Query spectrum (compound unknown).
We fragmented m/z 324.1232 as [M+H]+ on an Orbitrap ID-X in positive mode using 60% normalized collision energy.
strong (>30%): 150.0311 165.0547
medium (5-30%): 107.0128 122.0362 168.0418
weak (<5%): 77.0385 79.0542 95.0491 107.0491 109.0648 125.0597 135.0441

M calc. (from [M+H]+): 324.1232 - 1.0073 = 323.1159 Da
Entry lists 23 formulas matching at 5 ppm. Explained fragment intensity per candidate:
C19H17NO4 +0.5 ppm, 100%
C9H15F2N7O4 +1.7 ppm, 100%
C16H18FNO5 -3.0 ppm, 100%
Fragment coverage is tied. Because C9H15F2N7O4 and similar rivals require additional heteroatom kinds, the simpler C19H17NO4 is chosen (+0.5 ppm; RDBE 12).
Fragment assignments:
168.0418 C8H8O4+, loss of C11H10N
165.0547 C9H9O3+, loss of C10H9NO
150.0311 C8H6O3+, loss of C11H12NO
122.0362 C7H6O2+, loss of C12H12NO2
79.0542 C6H7+, loss of C13H11NO4
Bond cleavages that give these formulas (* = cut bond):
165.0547 *C(=O)c1c(OC)cccc1OC
Identified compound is GNF-Pf-1456; C19H17NO4; COc1cccc(OC)c1C(=O)Oc1cccc2ccc(C)nc12
